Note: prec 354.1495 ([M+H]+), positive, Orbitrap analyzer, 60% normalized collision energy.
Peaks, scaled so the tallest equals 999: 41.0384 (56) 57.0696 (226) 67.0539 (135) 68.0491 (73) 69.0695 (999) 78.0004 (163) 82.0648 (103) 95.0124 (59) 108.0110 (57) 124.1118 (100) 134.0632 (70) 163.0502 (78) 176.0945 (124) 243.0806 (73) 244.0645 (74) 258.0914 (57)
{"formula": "C16H23N3O4S", "groups": "sulfonamide, furan", "smiles": "N(C)(CCCC)S(=O)(=O)c1cc(-c2nnc(C3CCCC3)o2)co1"}
